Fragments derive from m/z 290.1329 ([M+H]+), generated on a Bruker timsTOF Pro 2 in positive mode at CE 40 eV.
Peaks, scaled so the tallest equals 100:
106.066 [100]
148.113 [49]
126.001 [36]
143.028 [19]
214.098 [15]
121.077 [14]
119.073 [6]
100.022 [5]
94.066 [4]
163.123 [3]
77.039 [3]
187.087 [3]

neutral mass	289.1249
precursor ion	C15H20N3OS+
fragments	148.113 C10H14N+, 143.028 C5H7N2OS+, 126.001 C5H4NOS+, 121.077 C7H9N2+, 119.073 C8H9N+, 106.066 C7H8N+, 100.022 C4H6NS+, 94.066 C6H8N+
diagnostic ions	77.039 = phenyl
formula	C15H19N3OS
rdbe	8
groups	amide, aniline nitrogen, benzene ring
smiles	CCCNc1ccc(CNC(=O)c2csnc2C)cc1
